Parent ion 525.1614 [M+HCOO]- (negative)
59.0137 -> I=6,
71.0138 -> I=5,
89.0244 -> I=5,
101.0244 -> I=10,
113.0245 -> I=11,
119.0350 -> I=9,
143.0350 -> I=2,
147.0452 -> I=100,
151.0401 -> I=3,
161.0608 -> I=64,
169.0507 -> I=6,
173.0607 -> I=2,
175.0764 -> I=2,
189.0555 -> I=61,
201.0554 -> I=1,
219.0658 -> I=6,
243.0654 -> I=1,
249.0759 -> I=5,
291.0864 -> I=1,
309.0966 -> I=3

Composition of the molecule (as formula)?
C23H28O11
Peak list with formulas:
189.0555 C11H9O3-; 161.0608 C10H9O2-; 147.0452 C9H7O2-
What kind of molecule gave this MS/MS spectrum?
Fatty acyl glycosides
Q: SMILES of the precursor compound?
COC(=O)C1=CC(O)C(O)C(OC2OC(COC(=O)C=Cc3ccccc3)C(O)C(O)C2O)C1
Instrument:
Orbitrap ID-X
Energy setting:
20% (normalized)
